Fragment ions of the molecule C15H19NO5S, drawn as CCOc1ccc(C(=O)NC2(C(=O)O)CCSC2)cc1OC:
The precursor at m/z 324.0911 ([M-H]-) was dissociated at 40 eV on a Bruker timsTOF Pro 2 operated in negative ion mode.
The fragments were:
(121.029, 27) "C7H5O2-"
(136.053, 100) "C8H8O2-"
(151.076, 7) "C9H11O2-"
(164.048, 13) "C9H8O3-"
(175.028, 4) "C9H5NO3-"
(189.043, 7) "C10H7NO3-"
(190.051, 34) "C10H8NO3-"
(193.087, 25)
(204.066, 13) "C11H10NO3-"
(205.074, 10) "C11H11NO3-"
(218.082, 8) "C12H12NO3-"
(234.114, 64) "C13H16NO3-"
Ion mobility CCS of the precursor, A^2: 184.1
